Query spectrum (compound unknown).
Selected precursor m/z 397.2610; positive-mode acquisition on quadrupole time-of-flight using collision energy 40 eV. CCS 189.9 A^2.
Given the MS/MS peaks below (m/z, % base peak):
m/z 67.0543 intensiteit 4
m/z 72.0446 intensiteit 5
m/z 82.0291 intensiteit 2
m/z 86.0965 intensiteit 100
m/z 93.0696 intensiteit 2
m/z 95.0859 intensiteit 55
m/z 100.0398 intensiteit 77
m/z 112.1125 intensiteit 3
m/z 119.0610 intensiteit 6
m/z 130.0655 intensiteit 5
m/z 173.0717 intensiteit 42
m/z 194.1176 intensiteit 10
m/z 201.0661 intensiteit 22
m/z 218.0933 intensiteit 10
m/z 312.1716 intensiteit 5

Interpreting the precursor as [M+H]+ gives M = 397.2610 - 1.0073, i.e. 396.2537 Da.
Even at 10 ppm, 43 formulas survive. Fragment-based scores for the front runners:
C20H33FN4O3 +0.1 ppm, 77%
C21H37N2O3P -1.2 ppm, 77%
C23H32N4O2 +3.0 ppm, 99%
C13H30F2N10O2 +4.0 ppm, 82%
C15H36N6O4S +4.7 ppm, 78%
Looks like C23H32N4O2 is the answer: fragments fit, +3.0 ppm, RDBE 10.
Product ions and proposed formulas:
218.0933 C11H12N3O2+, loss of C12H21N
201.0661 C11H9N2O2+, loss of C12H24N2
173.0717 C10H9N2O+, loss of C13H24N2O
119.0610 C7H7N2+, loss of C16H26N2O2
95.0859 C7H11+, loss of C16H22N4O2
86.0965 C5H12N+, loss of C18H21N3O2
72.0446 C3H6NO+, loss of C20H27N3O
Substructures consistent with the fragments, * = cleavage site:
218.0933 *NC(=O)CCc1nc(-c2ccccc2)no1
201.0661 *C(=O)CCc1nc(-c2ccccc2)no1
173.0717 *CCc1nc(-c2ccccc2)no1
95.0859 *CC1(*)CCCCC1
The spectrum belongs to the C23H32N4O2 compound O=C(CCc1nc(-c2ccccc2)no1)NCC1(N2CCCCC2)CCCCC1.
